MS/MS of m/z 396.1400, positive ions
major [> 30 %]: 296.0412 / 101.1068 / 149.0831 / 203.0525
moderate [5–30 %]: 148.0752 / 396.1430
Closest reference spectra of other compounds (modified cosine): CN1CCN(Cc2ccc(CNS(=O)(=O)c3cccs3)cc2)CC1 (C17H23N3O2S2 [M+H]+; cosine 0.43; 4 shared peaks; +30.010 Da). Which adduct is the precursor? [M+H]+. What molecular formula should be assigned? C18H25N3O3S2. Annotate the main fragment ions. 296.0412 C13H14NO3S2+, 149.0831 C9H11NO+, 101.1068 C5H13N2+. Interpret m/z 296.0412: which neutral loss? C5H12N2. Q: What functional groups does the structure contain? methoxy; tertiary amine; sulfonamide; benzene ring; piperazine; thiophene. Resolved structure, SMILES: COc1ccc(C(CNS(=O)(=O)c2cccs2)N2CCN(C)CC2)cc1. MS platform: Orbitrap ID-X. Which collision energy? NCE 20%.
